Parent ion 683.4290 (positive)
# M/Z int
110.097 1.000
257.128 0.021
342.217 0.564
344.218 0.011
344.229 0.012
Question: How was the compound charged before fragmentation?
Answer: [2M+H]+
Question: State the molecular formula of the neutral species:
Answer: C20H27N3O2
Question: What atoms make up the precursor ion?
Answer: C40H55N6O4+
Question: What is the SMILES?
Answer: C12(C(=O)Nc3cccc(C(=O)N4CCCCC4)c3)CCCN1CCC2
Question: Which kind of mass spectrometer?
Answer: Bruker timsTOF Pro 2
Question: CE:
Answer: 60 eV
Question: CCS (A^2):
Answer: 262.4
